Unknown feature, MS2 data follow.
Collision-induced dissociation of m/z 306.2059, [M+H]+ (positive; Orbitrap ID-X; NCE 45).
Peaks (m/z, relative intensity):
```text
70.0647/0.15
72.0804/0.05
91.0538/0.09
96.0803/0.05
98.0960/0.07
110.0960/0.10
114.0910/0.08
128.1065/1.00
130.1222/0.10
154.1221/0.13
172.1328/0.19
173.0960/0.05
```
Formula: C18H27NO3
Smiles: C=CCc1ccccc1OCC(O)CN1CC(C)OC(C)C1
